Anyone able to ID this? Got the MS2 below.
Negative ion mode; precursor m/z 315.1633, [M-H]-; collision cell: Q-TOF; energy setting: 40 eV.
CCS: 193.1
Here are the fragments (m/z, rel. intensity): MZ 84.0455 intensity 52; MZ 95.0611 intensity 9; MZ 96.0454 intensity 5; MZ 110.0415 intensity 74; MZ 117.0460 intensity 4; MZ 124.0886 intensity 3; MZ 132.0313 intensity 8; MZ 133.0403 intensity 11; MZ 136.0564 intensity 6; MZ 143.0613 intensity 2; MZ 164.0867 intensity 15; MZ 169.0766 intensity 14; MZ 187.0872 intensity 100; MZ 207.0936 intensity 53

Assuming [M-H]-, what neutral mass results? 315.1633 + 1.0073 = 316.1706 Da.
Candidates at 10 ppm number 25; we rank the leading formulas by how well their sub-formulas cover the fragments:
C17H21FN4O +2.0 ppm, 100%
C10H18F2N10 +6.9 ppm, 84%
C14H22F2N4O2 -1.6 ppm, 67%
The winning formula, C17H21FN4O, shows a +2.0 ppm deviation and RDBE 9.
The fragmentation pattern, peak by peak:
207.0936 C11H12FN2O-, loss of C6H8N2
187.0872 C11H11N2O-, loss of C6H9FN2
169.0766 C11H9N2-, loss of C6H11FN2O
164.0867 C10H11FN-, loss of C7H9N3O
133.0403 C7H5N2O-, loss of C10H15FN2
110.0415 C6H5FN-, loss of C11H15N3O
84.0455 C4H6NO-, loss of C13H14FN3
Note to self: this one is CCc1cc(CNC(=O)C2CCN(c3ccccc3F)C2)[nH]n1, C17H21FN4O.
